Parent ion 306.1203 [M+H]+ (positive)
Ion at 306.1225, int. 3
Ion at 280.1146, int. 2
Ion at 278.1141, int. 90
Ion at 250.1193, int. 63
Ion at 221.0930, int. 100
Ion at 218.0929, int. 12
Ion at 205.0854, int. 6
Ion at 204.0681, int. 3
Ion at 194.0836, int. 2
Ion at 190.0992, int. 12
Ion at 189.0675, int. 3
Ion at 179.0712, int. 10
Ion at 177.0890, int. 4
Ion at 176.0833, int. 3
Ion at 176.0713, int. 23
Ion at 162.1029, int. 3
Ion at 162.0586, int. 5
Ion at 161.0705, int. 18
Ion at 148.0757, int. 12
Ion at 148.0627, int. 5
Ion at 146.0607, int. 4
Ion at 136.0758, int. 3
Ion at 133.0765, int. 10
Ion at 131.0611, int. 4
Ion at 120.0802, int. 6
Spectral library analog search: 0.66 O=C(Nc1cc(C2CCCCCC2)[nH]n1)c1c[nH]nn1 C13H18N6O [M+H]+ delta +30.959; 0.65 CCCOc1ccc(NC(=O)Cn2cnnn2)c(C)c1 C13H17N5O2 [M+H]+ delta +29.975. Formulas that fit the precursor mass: C13H15N5O4 (+2.0 ppm), C9H22F2N3O2PS (-2.7 ppm), C10H22ClF2N3OS (-3.3 ppm), C9H19F3N3O3P (+4.6 ppm), C13H18ClF2N3O (+7.8 ppm); 36 CHNOPSFCl formulas within 10 ppm. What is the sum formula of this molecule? C13H15N5O4. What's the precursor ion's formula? C13H16N5O4+. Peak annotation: 179.0712 C10H11O3+, 176.0713 C10H10NO2+, 148.0757 C9H10NO+, 146.0607 C9H8NO+, 120.0802 C8H10N+. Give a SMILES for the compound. COC(=O)COc1ccc(NC(=O)Cn2cnnn2)c(C)c1. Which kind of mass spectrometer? Bruker timsTOF Pro 2. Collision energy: 20 eV. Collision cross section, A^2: 160.4.
